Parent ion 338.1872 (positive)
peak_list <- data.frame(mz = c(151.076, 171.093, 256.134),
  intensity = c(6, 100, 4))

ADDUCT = [M+H]+
CANDIDATE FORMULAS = C14H29Cl2N5 (-0.2 ppm), C20H23N3O2 (+2.7 ppm), C14H25F2N3O4 (-4.1 ppm), C17H27N3O2S (-7.3 ppm), C15H21F2N7 (-8.1 ppm); 30 CHNOPSFCl formulas within 10 ppm
FORMULA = C20H23N3O2
SMILES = COc1ccc(OC)c(CNC(c2ccccc2)c2nccn2C)c1
INSTRUMENT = Bruker timsTOF Pro 2
COLLISION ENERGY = 20 eV
CCS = 179.4
